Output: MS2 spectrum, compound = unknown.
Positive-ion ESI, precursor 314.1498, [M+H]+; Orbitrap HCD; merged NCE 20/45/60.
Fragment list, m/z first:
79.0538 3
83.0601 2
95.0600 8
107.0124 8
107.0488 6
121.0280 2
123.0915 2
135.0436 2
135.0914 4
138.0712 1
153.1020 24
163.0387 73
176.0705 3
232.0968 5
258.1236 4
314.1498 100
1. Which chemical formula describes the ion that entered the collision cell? C17H20N3O3+
2. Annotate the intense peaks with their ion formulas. 258.1236 C14H16N3O2+, 232.0968 C13H14NO3+, 163.0387 C9H7O3+, 135.0914 C8H11N2+, 107.0488 C7H7O+, 107.0124 C6H3O2+, 95.0600 C5H7N2+, 79.0538 C6H7+
3. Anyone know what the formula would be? C17H19N3O3
4. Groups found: amide, benzene ring, pyrazole
5. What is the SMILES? n1cc(C)cn1CC1CN(C(=O)c2cccc3c2OCCO3)C1
